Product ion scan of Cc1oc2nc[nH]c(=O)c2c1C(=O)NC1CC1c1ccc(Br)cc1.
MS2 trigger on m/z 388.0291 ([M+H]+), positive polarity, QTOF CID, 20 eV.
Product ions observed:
strong (>30%): 370.019 [C17H13BrN3O2+] 177.030 [C8H5N2O3+]
medium (5-30%): 388.029 [C17H15BrN3O3+] 206.057 [C9H8N3O3+] 194.981 [C9H8Br+] 194.057 [C8H8N3O3+] 176.046 [C8H6N3O2+] 116.063 [C9H8+]
weak (<5%): 291.098 [C17H13N3O2+] 195.041 168.965 [C7H6Br+]
CCS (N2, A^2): 187.7
